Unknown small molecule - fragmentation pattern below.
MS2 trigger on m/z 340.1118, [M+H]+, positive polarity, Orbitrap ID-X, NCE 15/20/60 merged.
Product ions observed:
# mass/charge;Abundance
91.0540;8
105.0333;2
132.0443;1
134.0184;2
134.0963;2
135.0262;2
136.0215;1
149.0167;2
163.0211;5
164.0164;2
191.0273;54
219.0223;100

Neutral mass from [M+H]+: 340.1118 - 1.0073 = 339.1045 Da.
Taking C18H17N3O2S from the 39 candidates at 5 ppm (+1.1 ppm error, RDBE 12).
Annotated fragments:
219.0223 C10H7N2O2S+, loss of C8H11N
191.0273 C9H7N2OS+, loss of C9H11NO
163.0211 C9H7OS+, loss of C9H11N3O
91.0540 C7H7+, loss of C11H11N3O2S
Pieces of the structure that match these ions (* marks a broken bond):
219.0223 *C(=O)CSc1ccc(-c2ccco2)nn1
191.0273 *CSc1ccc(-c2ccco2)nn1
Formula C18H17N3O2S - structure Cc1cc(C)cc(NC(=O)CSc2ccc(-c3ccco3)nn2)c1.
